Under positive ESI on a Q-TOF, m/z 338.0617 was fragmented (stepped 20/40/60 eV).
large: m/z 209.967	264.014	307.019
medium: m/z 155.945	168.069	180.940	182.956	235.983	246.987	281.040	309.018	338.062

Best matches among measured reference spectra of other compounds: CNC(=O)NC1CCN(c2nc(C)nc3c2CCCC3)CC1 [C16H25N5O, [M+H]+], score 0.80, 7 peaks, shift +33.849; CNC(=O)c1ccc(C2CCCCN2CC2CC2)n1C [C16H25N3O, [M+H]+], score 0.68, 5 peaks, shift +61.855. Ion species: [M+H]+. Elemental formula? C13H16BrN5O. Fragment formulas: 307.019 C12H12BrN4O+, 264.014 C11H11BrN3+, 235.983 C9H7BrN3+, 209.967 C7H5BrN3+, 182.956 C6H4BrN2+. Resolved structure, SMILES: CNC(=O)NC1CCN(c2ncc(Br)cc2C#N)CC1.
